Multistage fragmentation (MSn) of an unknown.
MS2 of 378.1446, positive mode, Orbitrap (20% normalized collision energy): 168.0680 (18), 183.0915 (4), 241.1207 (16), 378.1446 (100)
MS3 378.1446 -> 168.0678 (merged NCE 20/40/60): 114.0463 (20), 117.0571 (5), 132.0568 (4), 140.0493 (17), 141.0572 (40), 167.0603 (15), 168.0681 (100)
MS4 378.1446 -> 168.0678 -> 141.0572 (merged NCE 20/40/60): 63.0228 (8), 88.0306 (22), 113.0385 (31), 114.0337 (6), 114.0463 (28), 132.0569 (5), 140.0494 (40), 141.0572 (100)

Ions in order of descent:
C21H20N3O4+ -(C10H12NO4)-> C11H8N2+ -(CHN)-> C10H7N+
{"adduct": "[M+H]+", "formula": "C21H19N3O4", "smiles": "CC(Oc1ccc2c(c1)OCO2)C(=O)NCc1cccnc1-c1ccncc1"}
